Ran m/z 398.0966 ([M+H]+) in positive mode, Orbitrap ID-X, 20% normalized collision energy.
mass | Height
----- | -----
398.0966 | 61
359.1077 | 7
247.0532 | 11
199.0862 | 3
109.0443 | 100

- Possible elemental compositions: C20H16FN3O3S (-0.8 ppm), C13H21F5NO3PS (-1.7 ppm), C11H24FNO9S2 (+4.2 ppm), C19H15N3O7 (-4.2 ppm); 91 CHNOPSFCl formulas within 5 ppm
- Molecular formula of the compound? C20H16FN3O3S
- Class-specific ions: 109.0443 = fluorobenzyl
- Proposed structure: Cc1ccc(N2C(=O)N(Cc3ccccc3F)S(=O)(=O)c3cccnc32)cc1
- Common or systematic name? 2-(2-FLUOROBENZYL)-4-(4-METHYLPHENYL)-2H-PYRIDO[2,3-E][1,2,4]THIADIAZIN-3(4H)-ONE 1,1-DIOXIDE
